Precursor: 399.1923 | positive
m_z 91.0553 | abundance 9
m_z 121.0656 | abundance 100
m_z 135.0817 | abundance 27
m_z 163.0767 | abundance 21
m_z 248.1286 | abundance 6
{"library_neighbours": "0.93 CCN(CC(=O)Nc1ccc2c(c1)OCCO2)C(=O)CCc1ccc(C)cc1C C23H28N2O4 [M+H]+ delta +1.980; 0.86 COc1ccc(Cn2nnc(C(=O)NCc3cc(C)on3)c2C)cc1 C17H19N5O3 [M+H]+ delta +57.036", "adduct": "[M+H]+", "formula": "C22H26N2O5", "fragments": "163.0767 C10H11O2+; 135.0817 C9H11O+; 121.0656 C8H9O+", "diagnostic_ions": "91.0553 = benzyl/tropylium", "smiles": "CCN(CC(=O)Nc1ccc2c(c1)OCCO2)C(=O)CCc1ccccc1OC", "instrument": "Bruker timsTOF Pro 2", "collision_energy": "40 eV", "ccs": "251.4"}
